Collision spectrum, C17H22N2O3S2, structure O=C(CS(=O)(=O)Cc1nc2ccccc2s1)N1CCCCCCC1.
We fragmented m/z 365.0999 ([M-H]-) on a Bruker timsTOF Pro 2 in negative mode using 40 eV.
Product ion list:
DOMINANT [> 30 %]: [147.014 [C5H7O3S-] / 147.017]
INTERMEDIATE [5–30 %]: [210.975 [C8H5NO2S2-] / 134.005 [C7H4NS-]]
MINOR [≤ 5 %]: [161.027 [C6H9O3S-]]
